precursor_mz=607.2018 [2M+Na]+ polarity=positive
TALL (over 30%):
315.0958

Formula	C14H16N2O5
Precursor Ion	C28H32N4NaO10+
Instrument	Bruker timsTOF Pro 2
Collision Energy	stepped 20/40/60 eV
Ccs	234.8
